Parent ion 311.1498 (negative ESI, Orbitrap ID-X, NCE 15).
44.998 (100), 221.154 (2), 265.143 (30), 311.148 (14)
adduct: [M+HCOO]-
formula: C15H22O4
fragments: 44.998 CHO2-
smiles: CC1(C)CC2C(O)C3=C(CC(C)(O)C2C1)C(=O)OC3
name: 5,9-dihydroxy-5,7,7-trimethyl-4,5a,6,8,8a,9-hexahydro-1H-azuleno[5,6-c]furan-3-one
